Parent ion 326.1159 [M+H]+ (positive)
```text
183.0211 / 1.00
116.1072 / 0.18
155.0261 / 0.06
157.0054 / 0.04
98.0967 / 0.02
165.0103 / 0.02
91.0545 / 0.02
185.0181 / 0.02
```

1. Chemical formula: C16H20ClNO4
2. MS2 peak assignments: 183.0211 C9H8ClO2+; 157.0054 C7H6ClO2+; 155.0261 C8H8ClO+; 116.1072 C6H14NO+
3. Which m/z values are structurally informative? 91.0545 = benzyl/tropylium
4. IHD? 7
5. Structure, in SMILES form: CC1CN(C(=O)Cc2cc(Cl)c3c(c2)OCCO3)C(C)CO1
6. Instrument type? Bruker timsTOF Pro 2
7. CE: 40 eV
8. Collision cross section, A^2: 177.7
